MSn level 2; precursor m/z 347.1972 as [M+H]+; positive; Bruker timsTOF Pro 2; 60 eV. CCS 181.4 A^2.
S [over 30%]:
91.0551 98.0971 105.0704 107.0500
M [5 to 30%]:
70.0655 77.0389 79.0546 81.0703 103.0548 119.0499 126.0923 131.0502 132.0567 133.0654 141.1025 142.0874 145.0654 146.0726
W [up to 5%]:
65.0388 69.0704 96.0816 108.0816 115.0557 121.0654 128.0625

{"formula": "C19H26N2O4", "smiles": "c1cccc(OCC2CC2)c1CNC(=O)N1CC(C)CC(C(=O)O)C1"}
